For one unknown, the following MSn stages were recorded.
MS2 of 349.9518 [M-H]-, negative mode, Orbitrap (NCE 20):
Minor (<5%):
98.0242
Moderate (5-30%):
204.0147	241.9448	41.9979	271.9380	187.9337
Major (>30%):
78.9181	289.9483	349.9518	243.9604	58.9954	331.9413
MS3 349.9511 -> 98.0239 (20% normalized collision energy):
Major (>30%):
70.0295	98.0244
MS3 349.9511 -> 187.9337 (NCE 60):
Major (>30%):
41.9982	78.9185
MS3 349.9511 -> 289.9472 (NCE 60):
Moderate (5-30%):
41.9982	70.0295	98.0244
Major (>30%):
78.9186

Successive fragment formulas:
C11H13BrNO3S2- -(C7H9BrOS2)-> C4H4NO2-
C11H13BrNO3S2- -(C2H4S)-> C9H9BrNO3S-
formula	C11H14BrNO3S2
smiles	O=C(NCC1(O)CSCCSC1)c1ccc(Br)o1
